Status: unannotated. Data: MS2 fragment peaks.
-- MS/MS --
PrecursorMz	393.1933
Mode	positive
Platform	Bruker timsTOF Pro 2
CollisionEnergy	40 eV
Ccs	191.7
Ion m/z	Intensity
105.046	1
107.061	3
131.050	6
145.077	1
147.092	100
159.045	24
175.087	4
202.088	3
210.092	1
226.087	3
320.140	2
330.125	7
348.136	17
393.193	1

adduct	[M+H]+
formula	C22H24N4O3
smiles	CN(C)Cc1c(C(=O)NC2CCCN(c3cccnc3)C2=O)oc2ccccc12
